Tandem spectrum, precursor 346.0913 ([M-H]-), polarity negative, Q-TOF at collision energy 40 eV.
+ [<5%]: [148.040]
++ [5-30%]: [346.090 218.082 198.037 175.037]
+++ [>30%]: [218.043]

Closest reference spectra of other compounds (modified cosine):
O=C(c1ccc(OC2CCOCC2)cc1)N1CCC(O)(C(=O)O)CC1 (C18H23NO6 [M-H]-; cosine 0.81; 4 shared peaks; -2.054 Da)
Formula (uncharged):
C15H16F3NO5
Give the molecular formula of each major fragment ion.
218.082 C12H12NO3-; 175.037 C8H6F3O-; 148.040 C8H6NO2-
The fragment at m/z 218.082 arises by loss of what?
C3H3F3O2
Please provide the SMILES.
O=C(c1ccc(OCC(F)(F)F)cc1)N1CCC(O)(C(=O)O)CC1
